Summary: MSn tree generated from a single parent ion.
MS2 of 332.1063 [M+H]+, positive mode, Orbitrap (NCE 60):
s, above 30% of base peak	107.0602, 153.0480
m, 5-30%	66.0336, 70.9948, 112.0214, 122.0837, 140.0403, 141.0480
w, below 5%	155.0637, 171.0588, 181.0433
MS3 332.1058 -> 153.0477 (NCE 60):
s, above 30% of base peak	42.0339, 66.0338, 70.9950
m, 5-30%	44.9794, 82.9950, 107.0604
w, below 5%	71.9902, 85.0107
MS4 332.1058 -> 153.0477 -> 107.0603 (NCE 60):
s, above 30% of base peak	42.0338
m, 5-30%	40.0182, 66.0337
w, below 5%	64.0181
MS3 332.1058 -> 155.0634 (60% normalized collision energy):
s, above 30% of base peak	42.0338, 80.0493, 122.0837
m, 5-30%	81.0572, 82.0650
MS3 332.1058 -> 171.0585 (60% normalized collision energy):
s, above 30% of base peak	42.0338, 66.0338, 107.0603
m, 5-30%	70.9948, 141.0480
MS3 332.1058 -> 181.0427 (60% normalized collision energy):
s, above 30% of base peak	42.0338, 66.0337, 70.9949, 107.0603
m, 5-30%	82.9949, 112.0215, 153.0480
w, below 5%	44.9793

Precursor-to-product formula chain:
C16H18N3O3S+ -(C9H9NO3)-> C7H9N2S+ -(CH2S)-> C6H7N2+
C16H18N3O3S+ -(C9H7NO3)-> C7H11N2S+
C16H18N3O3S+ -(C8H9NO2)-> C8H9N2OS+
formula	C16H17N3O3S
smiles	COC(=O)c1cccc(NC(=O)CSc2cc(C)nc(C)n2)c1
